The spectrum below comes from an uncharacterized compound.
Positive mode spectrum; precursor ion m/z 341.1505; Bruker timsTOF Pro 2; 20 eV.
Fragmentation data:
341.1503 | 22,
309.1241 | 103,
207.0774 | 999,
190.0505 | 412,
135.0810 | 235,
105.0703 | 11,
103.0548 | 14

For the [M+H]+ case the neutral comes to 341.1505 - 1.0073 = 340.1432 Da.
63 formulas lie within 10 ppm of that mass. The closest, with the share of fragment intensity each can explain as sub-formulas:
C16H21FN2O5 -0.7 ppm, 100%
C12H20N8O2S +0.7 ppm, 100%
C19H20N2O4 +2.7 ppm, 100%
Result: C19H20N2O4 (+2.7 ppm, RDBE 11). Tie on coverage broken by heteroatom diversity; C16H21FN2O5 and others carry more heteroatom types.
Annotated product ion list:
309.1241 C18H17N2O3+, loss of methanol (CH4O)
207.0774 C10H11N2O3+, loss of C9H10O
190.0505 C10H8NO3+, loss of C9H13NO
135.0810 C9H11O+, loss of C10H10N2O3
Fragment-to-structure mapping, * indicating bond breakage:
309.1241 *CC(NC(=O)c1ccc2c(c1)C(=O)NCCO2)c1ccccc1
207.0774 *NC(=O)c1ccc2c(c1)C(=O)NCCO2
190.0505 *C(=O)c1ccc2c(c1)C(=O)NCCO2
135.0810 *C(COC)c1ccccc1
Candidate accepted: COCC(NC(=O)c1ccc2c(c1)C(=O)NCCO2)c1ccccc1, C19H20N2O4.
